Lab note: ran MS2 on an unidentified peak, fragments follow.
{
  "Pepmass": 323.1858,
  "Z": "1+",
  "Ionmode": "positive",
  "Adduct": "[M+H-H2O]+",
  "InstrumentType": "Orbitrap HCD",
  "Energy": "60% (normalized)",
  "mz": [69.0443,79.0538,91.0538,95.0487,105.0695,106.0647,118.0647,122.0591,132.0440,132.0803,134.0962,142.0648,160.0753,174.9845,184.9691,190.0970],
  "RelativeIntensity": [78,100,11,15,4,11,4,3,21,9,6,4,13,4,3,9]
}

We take [M+H-H2O]+, so the intact neutral weighs 323.1858 + 17.0033 = 340.1891 Da.
19 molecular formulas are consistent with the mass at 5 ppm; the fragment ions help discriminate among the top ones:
C9H22F2N10O2 -1.3 ppm, 86%
C12H21FN10O +2.1 ppm, 77%
C19H24N4O2 -2.5 ppm, 98%
C10H26FN8O2P -2.8 ppm, 86%
C11H26ClFN8O -3.3 ppm, 75%
Most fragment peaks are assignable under C19H24N4O2, so it is kept (-2.5 ppm, RDBE 10).
Here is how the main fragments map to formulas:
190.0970 C10H12N3O+, loss of C9H11N
160.0753 C10H10NO+, loss of C9H13N3
132.0803 C9H10N+, loss of C10H13N3O
132.0440 C8H6NO+, loss of C11H17N3
106.0647 C7H8N+, loss of C12H15N3O
95.0487 C6H7O+, loss of C13H16N4
91.0538 C7H7+, loss of C12H16N4O; benzyl/tropylium
79.0538 C6H7+, loss of C13H16N4O
69.0443 C3H5N2+, loss of C16H18N2O
For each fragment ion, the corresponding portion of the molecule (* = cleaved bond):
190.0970 *C(=O)NC1CC(Cn2cccn2)CC1*
160.0753 *C(=O)N1CCCc2ccccc21
132.0803 *N1CCCc2ccccc21
95.0487 *CC1CC(*)C(O)C1
These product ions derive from O=C(NC1CC(Cn2cccn2)CC1O)N1CCCc2ccccc21, molecular formula C19H24N4O2.
